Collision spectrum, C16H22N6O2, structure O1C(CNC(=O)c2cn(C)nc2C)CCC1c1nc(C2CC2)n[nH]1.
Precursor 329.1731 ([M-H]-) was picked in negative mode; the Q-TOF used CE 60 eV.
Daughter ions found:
95.061;7 | 108.057;5 | 121.064;10 | 122.072;4 | 134.072;5 | 147.080;22 | 148.088;100
